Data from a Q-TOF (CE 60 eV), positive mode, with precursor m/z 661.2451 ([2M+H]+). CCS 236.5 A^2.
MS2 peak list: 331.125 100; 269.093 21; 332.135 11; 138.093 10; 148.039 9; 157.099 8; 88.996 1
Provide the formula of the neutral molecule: C15H17F3N2O3
Top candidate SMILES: O=C(O)CCC1CCCN(C(=O)c2ccncc2C(F)(F)F)C1
